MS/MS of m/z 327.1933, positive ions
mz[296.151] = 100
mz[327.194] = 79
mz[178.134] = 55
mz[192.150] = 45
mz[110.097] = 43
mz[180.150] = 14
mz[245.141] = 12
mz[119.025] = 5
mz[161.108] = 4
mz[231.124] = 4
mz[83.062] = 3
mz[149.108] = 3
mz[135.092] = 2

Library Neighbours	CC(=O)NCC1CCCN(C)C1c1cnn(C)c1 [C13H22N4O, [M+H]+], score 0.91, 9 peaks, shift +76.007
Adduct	[M+H]+
Neutral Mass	326.1855
Candidate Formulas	C17H22N6O (+1.6 ppm), C14H28F2N2O2S (+6.3 ppm), C14H26N6OS (-8.8 ppm); 33 CHNOPSFCl formulas within 10 ppm
Formula	C17H22N6O
Name	5-cyano-N-{[(2R,3S)-1-methyl-2-(1-methyl-1H-pyrazol-5-yl)piperidin-3-yl]methyl}-1H-pyrrole-3-carboxamide
Smiles	CN1CCCC(CNC(=O)c2c[nH]c(C#N)c2)C1c1ccnn1C
Instrument	Bruker timsTOF Pro 2
Collision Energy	20 eV
Ccs	185.7
